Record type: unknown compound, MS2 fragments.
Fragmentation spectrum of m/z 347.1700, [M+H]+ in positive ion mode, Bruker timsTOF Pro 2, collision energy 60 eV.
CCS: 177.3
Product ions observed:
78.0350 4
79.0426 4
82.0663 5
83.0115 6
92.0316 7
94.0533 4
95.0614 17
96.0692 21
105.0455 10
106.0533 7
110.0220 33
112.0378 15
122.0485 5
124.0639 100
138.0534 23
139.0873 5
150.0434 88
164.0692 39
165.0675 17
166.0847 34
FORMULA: C15H21F3N4O2
SMILES: COc1ncc(C)cc1NC(=O)NCC1CCN(CC(F)(F)F)C1
NAME: 1-(2-methoxy-5-methylpyridin-3-yl)-3-{[1-(2,2,2-trifluoroethyl)pyrrolidin-3-yl]methyl}urea
